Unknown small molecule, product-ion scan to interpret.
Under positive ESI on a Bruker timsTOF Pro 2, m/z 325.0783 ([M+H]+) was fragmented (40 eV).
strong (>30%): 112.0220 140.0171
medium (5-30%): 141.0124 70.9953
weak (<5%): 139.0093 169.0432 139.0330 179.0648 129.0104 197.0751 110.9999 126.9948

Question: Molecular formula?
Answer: C15H17ClN2O2S
Question: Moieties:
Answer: amide, benzene ring, thiazole, aryl chloride
Question: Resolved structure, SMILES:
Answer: Cc1nc(CC(=O)NCC(C)Oc2ccc(Cl)cc2)cs1
